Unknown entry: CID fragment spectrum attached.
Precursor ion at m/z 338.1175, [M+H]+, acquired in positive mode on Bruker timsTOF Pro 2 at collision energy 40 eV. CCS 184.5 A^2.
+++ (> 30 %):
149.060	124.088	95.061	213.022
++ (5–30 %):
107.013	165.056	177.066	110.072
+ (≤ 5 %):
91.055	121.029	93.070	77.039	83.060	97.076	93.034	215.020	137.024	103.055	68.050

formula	C15H19N3O4S
smiles	CN(Cc1cnn(C)c1)S(=O)(=O)c1ccc2c(c1)OCCCO2
